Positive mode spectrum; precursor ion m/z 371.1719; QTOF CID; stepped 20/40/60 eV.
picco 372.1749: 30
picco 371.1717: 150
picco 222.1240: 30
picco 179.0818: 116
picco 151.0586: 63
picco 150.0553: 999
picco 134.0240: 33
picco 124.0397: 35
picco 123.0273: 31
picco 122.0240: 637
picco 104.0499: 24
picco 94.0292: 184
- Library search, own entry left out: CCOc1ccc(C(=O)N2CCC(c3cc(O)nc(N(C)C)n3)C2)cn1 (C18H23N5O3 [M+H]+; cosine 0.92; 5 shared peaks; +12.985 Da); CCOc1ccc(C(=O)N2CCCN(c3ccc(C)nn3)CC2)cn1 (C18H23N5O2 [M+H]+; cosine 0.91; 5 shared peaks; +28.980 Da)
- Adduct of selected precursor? [M+H]+
- Formula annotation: C19H22N4O4
- What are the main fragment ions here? 150.0553 C8H8NO2+; 122.0240 C6H4NO2+; 94.0292 C5H4NO+
- Functional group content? amide, pyridine, pyrrolidine
- Best-matching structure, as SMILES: CCOc1ncccc1C(=O)N1CC2CC1C2c1ocnc1C(=O)N(C)C
